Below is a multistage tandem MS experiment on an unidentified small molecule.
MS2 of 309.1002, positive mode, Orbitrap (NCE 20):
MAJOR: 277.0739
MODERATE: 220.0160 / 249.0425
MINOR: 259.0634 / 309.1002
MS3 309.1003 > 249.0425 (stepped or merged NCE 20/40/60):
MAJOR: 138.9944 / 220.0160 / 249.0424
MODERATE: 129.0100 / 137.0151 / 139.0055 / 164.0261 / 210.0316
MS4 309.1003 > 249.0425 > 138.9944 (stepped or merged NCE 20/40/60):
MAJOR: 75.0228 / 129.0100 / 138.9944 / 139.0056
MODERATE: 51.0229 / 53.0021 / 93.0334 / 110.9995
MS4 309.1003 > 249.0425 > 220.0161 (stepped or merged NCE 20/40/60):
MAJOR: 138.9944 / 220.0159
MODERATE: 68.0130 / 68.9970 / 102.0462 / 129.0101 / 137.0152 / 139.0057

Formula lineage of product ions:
C15H18ClN2O3+ -(C3H8O)-> C12H10ClN2O2+ -(CH3N)-> C11H7ClNO2+
1. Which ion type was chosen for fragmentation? [M+H]+
2. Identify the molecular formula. C15H17ClN2O3
3. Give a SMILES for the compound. COCCCNC(=O)Cc1cc(-c2ccc(Cl)cc2)on1
4. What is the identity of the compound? 2-(5-(4-chlorophenyl)isoxazol-3-yl)-N-(3-methoxypropyl)acetamide
